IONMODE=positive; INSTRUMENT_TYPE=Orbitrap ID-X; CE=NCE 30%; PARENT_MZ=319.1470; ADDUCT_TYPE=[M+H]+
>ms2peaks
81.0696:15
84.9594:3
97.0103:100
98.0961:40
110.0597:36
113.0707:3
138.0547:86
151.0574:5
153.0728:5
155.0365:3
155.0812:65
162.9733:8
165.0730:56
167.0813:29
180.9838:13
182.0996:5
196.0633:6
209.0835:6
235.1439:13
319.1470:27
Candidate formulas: C15H24FO4P (+0.3 ppm), C17H22N2O2S (-1.5 ppm), C9H24ClFN6OS (-2.4 ppm), C10H25ClFN4O2P (+3.0 ppm); 23 CHNOPSFCl formulas within 5 ppm. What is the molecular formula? C17H22N2O2S. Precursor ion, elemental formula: C17H23N2O2S+. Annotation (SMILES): Cc1noc(C)c1CC(=O)NCC1(c2cccs2)CCCC1.
